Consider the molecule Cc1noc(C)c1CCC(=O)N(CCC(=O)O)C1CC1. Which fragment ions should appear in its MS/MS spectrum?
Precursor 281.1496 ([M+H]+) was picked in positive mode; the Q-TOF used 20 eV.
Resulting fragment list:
HIGH: m/z 130.0868 [C6H12NO2+], 263.1400 [C14H19N2O3+]
MID: m/z 70.0660 [C4H8N+], 110.0605 [C6H8NO+], 112.0764 [C6H10NO+], 152.0715 [C8H10NO2+], 170.0818 [C8H12NO3+], 221.1283 [C12H17N2O2+], 281.1505 [C14H21N2O4+]
